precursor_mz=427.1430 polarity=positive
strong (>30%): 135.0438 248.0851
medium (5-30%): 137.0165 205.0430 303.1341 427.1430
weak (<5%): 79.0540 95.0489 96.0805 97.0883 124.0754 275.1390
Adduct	[M+H]+
Formula	C21H22N4O4S
Smiles	c1ccc(-c2noc(C3CCN(CC(=O)NCc4ccc5c(c4)OCO5)CC3)n2)s1
Instrument	Orbitrap ID-X
Collision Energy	stepped or merged NCE 20/30/60
